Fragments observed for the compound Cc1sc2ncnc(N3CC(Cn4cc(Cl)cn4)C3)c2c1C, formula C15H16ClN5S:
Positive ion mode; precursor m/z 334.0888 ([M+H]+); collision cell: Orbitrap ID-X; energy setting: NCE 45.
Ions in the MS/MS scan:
70.065 [0.03] = C4H8N+
115.006 [0.05] = C4H4ClN2+
155.037 [0.24] = C7H8ClN2+
163.033 [0.04] = C8H7N2S+
192.059 [0.77] = C9H10N3S+
203.064 [0.02] = C11H11N2S+
217.067 [0.03] = C11H11N3S+
232.091 [1.00] = C12H14N3S+
334.089 [0.09] = C15H17ClN5S+
